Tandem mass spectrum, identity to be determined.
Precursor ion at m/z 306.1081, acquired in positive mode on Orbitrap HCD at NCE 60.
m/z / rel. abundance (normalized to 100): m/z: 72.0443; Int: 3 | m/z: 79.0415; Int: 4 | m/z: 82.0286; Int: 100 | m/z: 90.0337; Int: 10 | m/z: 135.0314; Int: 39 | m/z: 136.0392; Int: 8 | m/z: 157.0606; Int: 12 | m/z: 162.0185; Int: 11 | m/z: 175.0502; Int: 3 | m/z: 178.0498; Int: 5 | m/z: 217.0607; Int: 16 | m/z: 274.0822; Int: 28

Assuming [M+H]+, subtracting the adduct gives 306.1081 - 1.0073 = 305.1008 Da for the neutral.
Formula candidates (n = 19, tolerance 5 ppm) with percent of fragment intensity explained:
C12H17F2N3O2S -0.4 ppm, 99%
C14H15N3O5 -1.1 ppm, 100%
C9H16ClN7O3 +1.7 ppm, 80%
C13H21FNO2PS -2.1 ppm, 92%
C11H16FN3O6 -4.9 ppm, 74%
Result: C14H15N3O5 (-1.1 ppm, RDBE 9). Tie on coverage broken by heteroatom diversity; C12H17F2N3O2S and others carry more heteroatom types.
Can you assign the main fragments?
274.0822 C13H12N3O4+, loss of methanol (CH4O)
217.0607 C11H9N2O3+, loss of C3H7NO2
157.0606 C6H9N2O3+, loss of C8H7NO2
136.0392 C7H6NO2+, loss of C7H10N2O3
135.0314 C7H5NO2+, loss of C7H11N2O3
90.0337 C6H4N+, loss of C8H12N2O5
79.0415 C5H5N+, loss of C9H11N2O5
Each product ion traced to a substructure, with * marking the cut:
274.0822 *C(=O)Nc1cccc(Oc2cc(=O)n(C)c(=O)n2C)c1
157.0606 *Oc1cc(=O)n(C)c(=O)n1C
90.0337 *Nc1cccc(*)c1
This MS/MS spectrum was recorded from COC(=O)Nc1cccc(Oc2cc(=O)n(C)c(=O)n2C)c1, which has the formula C14H15N3O5.
